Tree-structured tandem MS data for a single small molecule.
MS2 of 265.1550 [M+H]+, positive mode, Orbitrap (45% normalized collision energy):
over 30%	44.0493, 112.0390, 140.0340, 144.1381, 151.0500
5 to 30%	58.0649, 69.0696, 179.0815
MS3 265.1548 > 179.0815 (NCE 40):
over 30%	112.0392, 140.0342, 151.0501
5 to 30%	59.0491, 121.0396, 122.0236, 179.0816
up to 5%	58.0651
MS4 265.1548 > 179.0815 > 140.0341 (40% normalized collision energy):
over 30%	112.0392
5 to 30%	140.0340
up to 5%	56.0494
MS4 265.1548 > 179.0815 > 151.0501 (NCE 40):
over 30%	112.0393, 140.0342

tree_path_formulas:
C14H21N2O3+ -(C5H10O)-> C9H11N2O2+ -(C2H4)-> C7H7N2O2+
formula	C14H20N2O3
smiles	CC(C)C1CN(C(=O)c2ncccc2O)CCCO1
